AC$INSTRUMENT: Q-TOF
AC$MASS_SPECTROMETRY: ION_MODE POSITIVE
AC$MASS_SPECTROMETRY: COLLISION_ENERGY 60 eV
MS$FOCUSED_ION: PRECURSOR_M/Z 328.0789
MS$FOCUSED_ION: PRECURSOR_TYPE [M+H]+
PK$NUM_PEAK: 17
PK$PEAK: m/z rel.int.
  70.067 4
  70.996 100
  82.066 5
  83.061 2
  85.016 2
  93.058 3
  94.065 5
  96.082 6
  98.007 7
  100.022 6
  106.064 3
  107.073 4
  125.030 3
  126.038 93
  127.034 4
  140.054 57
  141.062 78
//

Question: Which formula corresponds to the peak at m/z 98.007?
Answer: C4H4NS+
Question: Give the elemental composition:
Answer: C13H17N3O3S2
Question: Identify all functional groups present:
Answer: thiazole
Question: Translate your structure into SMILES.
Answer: c1(C2CC2)nc(CS(=O)(=O)Cc2csc(C(C)C)n2)no1
